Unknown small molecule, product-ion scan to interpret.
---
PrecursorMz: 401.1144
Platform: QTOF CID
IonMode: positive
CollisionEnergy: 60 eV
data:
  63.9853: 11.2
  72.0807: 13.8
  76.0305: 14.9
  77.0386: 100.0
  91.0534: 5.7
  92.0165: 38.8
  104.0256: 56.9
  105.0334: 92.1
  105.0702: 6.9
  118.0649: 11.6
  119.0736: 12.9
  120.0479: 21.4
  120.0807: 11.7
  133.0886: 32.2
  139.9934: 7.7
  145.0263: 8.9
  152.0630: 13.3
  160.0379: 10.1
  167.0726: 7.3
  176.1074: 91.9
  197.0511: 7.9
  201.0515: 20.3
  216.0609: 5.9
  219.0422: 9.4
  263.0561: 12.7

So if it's [M+H]+, the molecule itself is 401.1144 - 1.0073 = 400.1071 Da.
Mass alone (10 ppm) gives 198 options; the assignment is C18H19F3N2O3S, error +0.7 ppm, RDBE 9.
Breaking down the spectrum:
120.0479 C4H10NOS+, loss of C14H10F3NO2
105.0334 C7H5O+, loss of C11H15F3N2O2S; benzoyl
104.0256 C7H4O+, loss of C11H16F3N2O2S
92.0165 C2H6NOS+, loss of C16H14F3NO2
77.0386 C6H5+, loss of C12H15F3N2O3S; phenyl
76.0305 C6H4+, loss of C12H16F3N2O3S
72.0807 C4H10N+, loss of C14H10F3NO3S
Answer: C18H19F3N2O3S, CCN(CC)S(=O)(=O)c1ccc(C(=O)Nc2cccc(C(F)(F)F)c2)cc1
